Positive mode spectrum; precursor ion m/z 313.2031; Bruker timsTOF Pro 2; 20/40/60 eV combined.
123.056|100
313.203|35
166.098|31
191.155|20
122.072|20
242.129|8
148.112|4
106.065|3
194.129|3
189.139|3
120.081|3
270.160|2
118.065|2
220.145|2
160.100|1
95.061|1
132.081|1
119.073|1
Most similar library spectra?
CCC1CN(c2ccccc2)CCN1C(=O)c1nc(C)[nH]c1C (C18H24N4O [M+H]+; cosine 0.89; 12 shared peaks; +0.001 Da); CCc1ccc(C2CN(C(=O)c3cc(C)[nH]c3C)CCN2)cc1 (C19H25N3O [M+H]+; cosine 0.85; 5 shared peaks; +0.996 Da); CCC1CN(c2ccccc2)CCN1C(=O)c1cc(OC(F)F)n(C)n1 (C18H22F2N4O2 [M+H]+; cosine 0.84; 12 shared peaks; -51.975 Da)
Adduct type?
[M+H]+
Monoisotopic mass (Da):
312.1950
Write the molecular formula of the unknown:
C18H24N4O
Ion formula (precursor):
C18H25N4O+
Which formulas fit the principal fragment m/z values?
242.129 C14H16N3O+, 194.129 C10H16N3O+, 191.155 C12H19N2+, 166.098 C8H12N3O+, 148.112 C10H14N+, 123.056 C6H7N2O+, 122.072 C6H8N3+, 106.065 C7H8N+
Contained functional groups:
amide, aniline nitrogen, benzene ring, piperazine, pyrazole
Elucidated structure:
CCC1CN(c2ccccc2)CCN1C(=O)c1n[nH]c(C)c1C
